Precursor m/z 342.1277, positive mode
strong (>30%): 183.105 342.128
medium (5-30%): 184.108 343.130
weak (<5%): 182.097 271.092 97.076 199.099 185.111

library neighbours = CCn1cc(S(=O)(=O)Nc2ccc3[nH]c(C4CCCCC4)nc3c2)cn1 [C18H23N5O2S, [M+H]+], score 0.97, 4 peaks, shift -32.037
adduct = [M+H]+
formula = C18H19N3O2S
precursor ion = C18H20N3O2S+
fragments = 183.105 C13H13N+
groups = aniline nitrogen, sulfonamide, benzene ring, imidazole
smiles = Cc1nc(S(=O)(=O)N(C)c2ccccc2-c2ccccc2)cn1C
instrument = Bruker timsTOF Pro 2
collision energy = 20 eV
ccs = 173.5
